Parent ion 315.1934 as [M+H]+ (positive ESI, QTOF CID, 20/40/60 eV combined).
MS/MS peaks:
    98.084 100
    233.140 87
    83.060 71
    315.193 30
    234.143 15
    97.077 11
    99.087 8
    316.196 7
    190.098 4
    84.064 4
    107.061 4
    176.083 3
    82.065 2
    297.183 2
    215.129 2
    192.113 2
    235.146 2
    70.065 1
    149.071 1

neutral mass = 314.1855
precursor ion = C16H23N6O+
fragments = 233.140 C12H17N4O+, 98.084 C5H10N2+, 83.060 C4H7N2+
formula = C16H22N6O
groups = amide; tertiary amine; piperazine; imidazole; pyrimidine
smiles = Cc1cc(C(=O)N2CCN(C)C(c3nccn3C)C2)nc(C)n1
